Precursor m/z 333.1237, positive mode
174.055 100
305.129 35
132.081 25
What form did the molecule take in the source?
[M+H-NH3]+
Which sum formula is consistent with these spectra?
C20H19N3O3
Precursor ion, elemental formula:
C20H17N2O3+
Structure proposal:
c1(OC)ccc2cc(C(=O)N3CCc4ccccc4C3C(N)=O)[nH]c2c1
Which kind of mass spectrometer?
Bruker timsTOF Pro 2
Collision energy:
20 eV
Collision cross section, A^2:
178.7
